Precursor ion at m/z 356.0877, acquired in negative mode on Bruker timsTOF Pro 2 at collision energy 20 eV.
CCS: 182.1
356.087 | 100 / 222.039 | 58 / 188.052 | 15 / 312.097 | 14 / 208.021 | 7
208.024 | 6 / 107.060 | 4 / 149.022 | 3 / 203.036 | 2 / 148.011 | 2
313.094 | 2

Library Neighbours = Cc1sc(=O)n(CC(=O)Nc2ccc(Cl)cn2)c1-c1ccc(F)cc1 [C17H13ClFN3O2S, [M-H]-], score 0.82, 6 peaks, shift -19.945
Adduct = [M-H]-
Neutral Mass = 357.0947
Formula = C18H16FN3O2S
Precursor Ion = C18H15FN3O2S-
Groups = amide, benzene ring, pyridine, thiazole, aryl fluoride
Smiles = Cc1cccnc1NC(=O)Cn1c(-c2ccc(F)cc2)c(C)sc1=O
Name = 2-[4-(4-fluorophenyl)-5-methyl-2-oxo-2,3-dihydro-1,3-thiazol-3-yl]-N-(3-methylpyridin-2-yl)acetamide
